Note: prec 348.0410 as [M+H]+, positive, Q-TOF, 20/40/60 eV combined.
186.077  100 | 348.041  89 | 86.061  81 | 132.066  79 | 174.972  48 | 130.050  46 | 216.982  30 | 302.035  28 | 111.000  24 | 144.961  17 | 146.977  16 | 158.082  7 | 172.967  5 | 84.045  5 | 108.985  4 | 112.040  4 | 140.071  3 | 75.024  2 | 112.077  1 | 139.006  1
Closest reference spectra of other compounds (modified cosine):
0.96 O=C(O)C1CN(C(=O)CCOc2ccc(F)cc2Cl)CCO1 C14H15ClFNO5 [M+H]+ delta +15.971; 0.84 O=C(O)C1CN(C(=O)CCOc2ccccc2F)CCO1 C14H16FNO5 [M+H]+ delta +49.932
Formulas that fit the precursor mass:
C14H5N9OS (-0.2 ppm), C14H15Cl2NO5 (+2.9 ppm), C10H10F5N3O3S (-7.4 ppm); 108 CHNOPSFCl formulas within 10 ppm
Molecular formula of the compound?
C14H15Cl2NO5
Top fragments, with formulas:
302.035 C13H14Cl2NO3+, 216.982 C9H7Cl2O2+, 186.077 C8H12NO4+, 174.972 C7H5Cl2O+, 132.066 C5H10NO3+, 130.050 C5H8NO3+, 111.000 C6H4Cl+, 86.061 C4H8NO+
What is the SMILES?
O=C(O)C1CN(C(=O)CCOc2cccc(Cl)c2Cl)CCO1
